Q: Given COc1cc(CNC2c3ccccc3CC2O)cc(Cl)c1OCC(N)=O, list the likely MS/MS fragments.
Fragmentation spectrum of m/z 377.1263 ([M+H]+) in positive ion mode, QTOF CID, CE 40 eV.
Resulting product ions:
m/z: 105.071 133.065 170.037 171.021 228.043
height: 3 11 5 100 4
ion: [C8H9+] [C9H9O+] [C8H9ClNO+] [C8H8ClO2+] [C10H11ClNO3+]
Collision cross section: 184.3
